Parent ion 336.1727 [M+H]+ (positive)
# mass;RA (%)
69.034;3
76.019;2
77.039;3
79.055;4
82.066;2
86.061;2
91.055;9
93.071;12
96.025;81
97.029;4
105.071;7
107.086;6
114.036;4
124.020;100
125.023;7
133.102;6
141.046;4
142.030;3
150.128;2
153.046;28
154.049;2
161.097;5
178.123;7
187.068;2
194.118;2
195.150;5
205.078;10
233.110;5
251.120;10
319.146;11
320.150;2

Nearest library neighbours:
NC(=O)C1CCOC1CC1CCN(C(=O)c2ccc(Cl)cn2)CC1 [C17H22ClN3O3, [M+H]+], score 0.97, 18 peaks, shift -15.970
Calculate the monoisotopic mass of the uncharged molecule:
335.1645
Elemental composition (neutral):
C17H22FN3O3
Composition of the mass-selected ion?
C17H23FN3O3+
Peak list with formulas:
153.046 C7H6FN2O+, 124.020 C6H3FNO+, 96.025 C5H3FN+
Index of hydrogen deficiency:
8
List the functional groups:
amide; pyridine; piperidine; aryl fluoride
Resolved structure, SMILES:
C(=O)(c1ccc(F)cn1)N1CCC(CC2OCCC2C(N)=O)CC1
MS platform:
Bruker timsTOF Pro 2
Energy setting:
40 eV
Collision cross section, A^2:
171.0
